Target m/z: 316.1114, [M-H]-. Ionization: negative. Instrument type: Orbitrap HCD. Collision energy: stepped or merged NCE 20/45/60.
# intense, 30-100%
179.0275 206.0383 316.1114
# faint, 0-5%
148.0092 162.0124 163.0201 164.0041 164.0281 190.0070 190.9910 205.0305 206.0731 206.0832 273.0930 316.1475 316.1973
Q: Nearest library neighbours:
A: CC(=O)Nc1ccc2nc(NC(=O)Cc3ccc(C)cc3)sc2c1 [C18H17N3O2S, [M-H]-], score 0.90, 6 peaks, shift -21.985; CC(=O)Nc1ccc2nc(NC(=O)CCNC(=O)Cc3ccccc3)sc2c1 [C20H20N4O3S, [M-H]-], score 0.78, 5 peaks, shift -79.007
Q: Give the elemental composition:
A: C16H19N3O2S
Q: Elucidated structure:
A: CC(=O)Nc1ccc2nc(NC(=O)C3CCCCC3)sc2c1
